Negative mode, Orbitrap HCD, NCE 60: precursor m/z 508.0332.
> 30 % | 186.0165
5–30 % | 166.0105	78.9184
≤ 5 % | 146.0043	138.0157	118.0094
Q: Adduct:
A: [M+Cl]-
Q: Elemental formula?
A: C20H13F6N3O2S
Q: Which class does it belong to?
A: Benzoic acids and derivatives
Q: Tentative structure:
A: CC(C#N)(COc1cc(C#N)ccc1C(F)(F)F)NC(=O)c1ccc(SC(F)(F)F)cc1
Q: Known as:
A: Monepantel
